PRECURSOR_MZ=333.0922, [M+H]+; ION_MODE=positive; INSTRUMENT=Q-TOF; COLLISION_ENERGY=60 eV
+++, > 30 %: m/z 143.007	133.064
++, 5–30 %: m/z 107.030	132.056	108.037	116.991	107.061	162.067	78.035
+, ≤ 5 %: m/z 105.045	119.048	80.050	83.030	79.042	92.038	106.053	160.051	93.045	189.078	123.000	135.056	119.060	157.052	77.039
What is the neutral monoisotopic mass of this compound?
332.0840
Ion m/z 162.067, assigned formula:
C8H8N3O+
Provide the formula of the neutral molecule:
C16H14ClFN4O
double_bond_equivalents:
11
Common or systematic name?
N-[(4-chloro-3-fluorophenyl)methyl]-N,1-dimethyl-1H-pyrazolo[3,4-b]pyridine-5-carboxamide
SMILES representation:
CN(Cc1ccc(Cl)c(F)c1)C(=O)c1cnc2c(cnn2C)c1
